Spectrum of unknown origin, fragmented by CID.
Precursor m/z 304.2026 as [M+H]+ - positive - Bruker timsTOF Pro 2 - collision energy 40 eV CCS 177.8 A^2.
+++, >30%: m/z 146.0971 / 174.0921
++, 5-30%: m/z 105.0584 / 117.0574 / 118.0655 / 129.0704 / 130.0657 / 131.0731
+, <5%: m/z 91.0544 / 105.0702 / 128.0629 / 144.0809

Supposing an [M+H]+ ion, M works out to 304.2026 - 1.0073 = 303.1953 Da.
Within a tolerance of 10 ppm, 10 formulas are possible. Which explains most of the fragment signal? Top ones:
C17H25N3O2 +2.1 ppm, 100%
C10H22FN9O +7.2 ppm, 40%
C12H23F2N7 -9.8 ppm, 41%
Since C17H25N3O2 explains more fragment intensity than any rival, it was chosen (+2.1 ppm, RDBE 7).
Can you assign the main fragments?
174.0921 C11H12NO+, loss of C6H14N2O
146.0971 C10H12N+, loss of C7H14N2O2
131.0731 C9H9N+, loss of C8H17N2O2
129.0704 C10H9+, loss of C7H17N3O2
117.0574 C8H7N+, loss of C9H19N2O2
Substructure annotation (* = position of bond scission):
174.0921 *C(=O)c1cc(C2CC2)[nH]c1C1CC1
146.0971 *c1cc(C2CC2)[nH]c1C1CC1
Name: (3S,4S)-1-(2,5-dicyclopropyl-1H-pyrrole-3-carbonyl)-4-(dimethylamino)pyrrolidin-3-ol; Formula: C17H25N3O2; SMILES: CN(C)C1CN(C(=O)c2cc(C3CC3)[nH]c2C2CC2)CC1O
